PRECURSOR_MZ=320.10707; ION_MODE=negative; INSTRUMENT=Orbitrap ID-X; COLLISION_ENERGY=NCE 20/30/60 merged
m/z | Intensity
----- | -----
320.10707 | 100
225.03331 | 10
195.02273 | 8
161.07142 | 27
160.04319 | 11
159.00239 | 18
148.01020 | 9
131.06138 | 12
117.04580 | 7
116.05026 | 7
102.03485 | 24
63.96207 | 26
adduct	[M-H]-
candidate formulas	C13H21FNO5P (+0.7 ppm), C18H15F4N (+0.9 ppm), C15H19N3O3S (-1.1 ppm), C9H20N7O2PS (+2.1 ppm); 28 CHNOPSFCl formulas within 5 ppm
formula	C15H19N3O3S
precursor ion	C15H18N3O3S-
fragments	161.07142 C9H9N2O-, 159.00239 C8H3N2S-, 131.06138 C8H7N2-, 102.03485 C7H4N-, 63.96207 O2S-
smiles	N#Cc1ccc(S(=O)(=O)N2CCCC3CC32)c(NCCO)c1
